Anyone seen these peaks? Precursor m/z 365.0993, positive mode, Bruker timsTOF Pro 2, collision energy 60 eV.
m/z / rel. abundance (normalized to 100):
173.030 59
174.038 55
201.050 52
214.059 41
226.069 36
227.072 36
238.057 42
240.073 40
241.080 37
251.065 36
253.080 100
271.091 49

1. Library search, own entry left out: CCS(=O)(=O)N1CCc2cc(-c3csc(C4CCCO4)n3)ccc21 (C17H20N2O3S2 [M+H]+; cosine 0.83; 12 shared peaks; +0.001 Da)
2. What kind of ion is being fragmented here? [M+H]+
3. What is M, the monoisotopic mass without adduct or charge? 364.0915
4. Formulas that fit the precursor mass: C17H20N2O3S2 (+1.3 ppm), C19H16ClF3N2 (-9.3 ppm), C12H10F2N10O2 (-9.9 ppm); 139 CHNOPSFCl formulas within 10 ppm
5. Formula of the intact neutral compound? C17H20N2O3S2
6. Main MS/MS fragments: 271.091 C15H15N2OS+; 253.080 C15H13N2S+; 174.038 C10H8NS+
7. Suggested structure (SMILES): O1CCCC1c1nc(-c2ccc3c(c2)CC(C)N3S(C)(=O)=O)cs1
